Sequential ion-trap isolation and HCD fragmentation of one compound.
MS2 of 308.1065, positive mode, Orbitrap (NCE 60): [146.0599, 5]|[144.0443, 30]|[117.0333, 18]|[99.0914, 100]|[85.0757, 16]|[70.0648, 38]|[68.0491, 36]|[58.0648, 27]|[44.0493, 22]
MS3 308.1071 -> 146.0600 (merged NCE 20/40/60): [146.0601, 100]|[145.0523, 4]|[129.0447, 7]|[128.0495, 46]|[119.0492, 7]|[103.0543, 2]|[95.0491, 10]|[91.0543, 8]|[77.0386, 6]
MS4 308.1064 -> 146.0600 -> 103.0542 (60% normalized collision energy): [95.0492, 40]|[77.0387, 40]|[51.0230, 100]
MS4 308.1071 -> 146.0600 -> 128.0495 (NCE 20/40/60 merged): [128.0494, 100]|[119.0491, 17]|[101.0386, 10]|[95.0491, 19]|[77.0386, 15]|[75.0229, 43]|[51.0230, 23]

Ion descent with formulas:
C14H18N3O3S+ -(C5H10N2O2S)-> C9H8NO+ -(CHNO)-> C8H7+
C14H18N3O3S+ -(C5H10N2O2S)-> C9H8NO+ -(H2O)-> C9H6N+
Question: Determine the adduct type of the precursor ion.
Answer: [M+H]+
Question: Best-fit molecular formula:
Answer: C14H17N3O3S
Question: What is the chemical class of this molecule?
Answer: Organoheterocyclic compounds > Isoquinolines and derivatives > Isoquinolones and derivatives
Question: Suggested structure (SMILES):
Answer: O=c1[nH]ccc2c(S(=O)(=O)N3CCCNCC3)cccc12
Question: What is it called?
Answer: Hydroxyfasudil
